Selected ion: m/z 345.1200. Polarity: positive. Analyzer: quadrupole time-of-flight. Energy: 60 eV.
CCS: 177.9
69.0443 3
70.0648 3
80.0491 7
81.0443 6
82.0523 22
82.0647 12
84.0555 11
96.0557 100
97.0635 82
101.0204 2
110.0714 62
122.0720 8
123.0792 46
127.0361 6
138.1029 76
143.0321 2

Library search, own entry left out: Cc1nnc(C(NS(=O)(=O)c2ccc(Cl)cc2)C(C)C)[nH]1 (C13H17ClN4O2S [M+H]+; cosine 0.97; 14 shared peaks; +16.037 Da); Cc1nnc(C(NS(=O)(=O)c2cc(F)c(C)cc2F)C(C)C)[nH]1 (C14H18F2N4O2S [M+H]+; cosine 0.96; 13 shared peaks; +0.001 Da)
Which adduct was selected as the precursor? [M+H]+
Exact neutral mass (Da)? 344.1119
Determine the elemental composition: C14H18F2N4O2S
Ion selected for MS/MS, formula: C14H19F2N4O2S+
Any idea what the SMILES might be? Cc1nnc(C(NS(=O)(=O)c2cc(C)c(F)cc2F)C(C)C)[nH]1
